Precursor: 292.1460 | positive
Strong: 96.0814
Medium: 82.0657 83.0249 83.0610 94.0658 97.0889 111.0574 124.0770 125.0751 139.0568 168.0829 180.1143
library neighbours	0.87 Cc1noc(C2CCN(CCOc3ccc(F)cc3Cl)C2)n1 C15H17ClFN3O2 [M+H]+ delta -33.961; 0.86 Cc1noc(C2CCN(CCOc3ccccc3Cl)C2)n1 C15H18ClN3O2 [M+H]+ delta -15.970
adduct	[M+H]+
candidate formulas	C15H18FN3O2 (+1.4 ppm), C13H23FNO3P (-4.2 ppm), C18H17N3O (+5.4 ppm), C10H18F5N3O (+5.9 ppm); 18 CHNOPSFCl formulas within 10 ppm
formula	C15H18FN3O2
smiles	Cc1noc(C2CCN(CCOc3ccccc3F)C2)n1
instrument	Bruker timsTOF Pro 2
collision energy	40 eV
ccs	167.4
